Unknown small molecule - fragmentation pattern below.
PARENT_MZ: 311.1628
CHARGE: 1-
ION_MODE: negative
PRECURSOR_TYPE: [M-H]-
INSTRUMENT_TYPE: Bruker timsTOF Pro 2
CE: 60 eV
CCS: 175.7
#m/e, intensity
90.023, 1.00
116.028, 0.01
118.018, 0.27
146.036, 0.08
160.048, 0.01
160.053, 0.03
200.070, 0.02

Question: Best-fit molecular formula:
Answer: C16H20N6O
Question: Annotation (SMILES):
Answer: CCN1CCN(C(=O)c2c[nH]c(C#N)c2)CC1c1nccn1C
